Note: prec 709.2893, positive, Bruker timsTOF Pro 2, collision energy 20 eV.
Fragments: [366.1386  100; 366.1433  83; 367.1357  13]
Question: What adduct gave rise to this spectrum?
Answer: [2M+Na]+
Question: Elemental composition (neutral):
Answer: C16H20F3N3O2
